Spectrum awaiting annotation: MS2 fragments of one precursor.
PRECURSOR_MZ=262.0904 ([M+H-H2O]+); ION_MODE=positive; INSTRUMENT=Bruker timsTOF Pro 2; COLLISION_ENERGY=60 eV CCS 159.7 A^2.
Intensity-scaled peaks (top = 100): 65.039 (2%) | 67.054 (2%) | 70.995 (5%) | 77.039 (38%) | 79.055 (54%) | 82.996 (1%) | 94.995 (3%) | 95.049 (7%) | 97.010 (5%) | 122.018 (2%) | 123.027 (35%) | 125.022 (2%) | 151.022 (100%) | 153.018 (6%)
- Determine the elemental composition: C14H17NO3S
- SMILES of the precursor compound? O=C(NC1CCCC1C(=O)O)c1cc2c(s1)CCC2
